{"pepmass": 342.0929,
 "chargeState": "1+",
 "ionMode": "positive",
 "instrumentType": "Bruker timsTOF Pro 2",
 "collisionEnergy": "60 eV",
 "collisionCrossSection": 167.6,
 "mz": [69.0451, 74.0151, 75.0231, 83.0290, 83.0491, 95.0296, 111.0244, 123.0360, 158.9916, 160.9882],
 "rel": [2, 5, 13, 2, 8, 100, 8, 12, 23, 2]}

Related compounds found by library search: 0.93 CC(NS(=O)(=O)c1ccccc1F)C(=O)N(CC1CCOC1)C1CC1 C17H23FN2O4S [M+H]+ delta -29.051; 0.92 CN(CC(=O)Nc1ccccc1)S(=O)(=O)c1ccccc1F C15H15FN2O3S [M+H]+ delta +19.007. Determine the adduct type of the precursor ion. [M+H]+. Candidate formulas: C14H16FN3O4S (+3.1 ppm), C14H11N7O4 (-4.8 ppm), C8H17Cl2N9O2 (-7.6 ppm); 86 CHNOPSFCl formulas within 10 ppm. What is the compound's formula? C14H16FN3O4S. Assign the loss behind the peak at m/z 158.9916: C8H13N3O2. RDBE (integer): 8. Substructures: sulfonamide, benzene ring, aryl fluoride. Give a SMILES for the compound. Cc1noc(C2OCCC2CNS(=O)(=O)c2ccccc2F)n1. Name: 2-fluoro-N-{[(2S,3S)-2-(3-methyl-1,2,4-oxadiazol-5-yl)oxolan-3-yl]methyl}benzene-1-sulfonamide.
